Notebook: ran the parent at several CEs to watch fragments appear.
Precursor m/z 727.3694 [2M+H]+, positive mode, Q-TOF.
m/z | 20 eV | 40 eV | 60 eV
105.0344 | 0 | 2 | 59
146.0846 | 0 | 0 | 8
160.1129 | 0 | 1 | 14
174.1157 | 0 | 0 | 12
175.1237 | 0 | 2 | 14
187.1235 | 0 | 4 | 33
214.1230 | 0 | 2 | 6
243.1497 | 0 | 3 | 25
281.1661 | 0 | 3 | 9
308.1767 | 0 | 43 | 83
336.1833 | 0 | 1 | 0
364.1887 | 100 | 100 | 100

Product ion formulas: 364.1887 C19H22N7O+, 187.1235 C12H15N2+, 175.1237 C11H15N2+, 174.1157 C11H14N2+, 160.1129 C11H14N+, 105.0344 C7H5O+
Composition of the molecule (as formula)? C19H21N7O
Resolved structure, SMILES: O=C(NCC12CCCC1CN(c1ccc3nnnn3n1)C2)c1ccccc1
